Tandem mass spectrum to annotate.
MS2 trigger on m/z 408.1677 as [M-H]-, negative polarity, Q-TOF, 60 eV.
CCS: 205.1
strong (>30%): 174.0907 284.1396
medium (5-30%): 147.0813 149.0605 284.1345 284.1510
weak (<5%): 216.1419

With [M-H]- as the ion type, we get M = 408.1677 + 1.0073 = 409.1750.
Formula: C21H23N5O4, -0.1 ppm, RDBE 13 (one of 109 candidates at 10 ppm).
Interpretation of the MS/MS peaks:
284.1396 C16H18N3O2-, loss of C5H4N2O2
174.0907 C11H12NO-, loss of C10H10N4O3
147.0813 C10H11O-, loss of C11H11N5O3
Everything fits Cc1cc(C)cc(C(=O)N2CCCC(c3nc(-c4cn(C)c(=O)[nH]c4=O)no3)C2)c1, a C21H23N5O4 molecule.
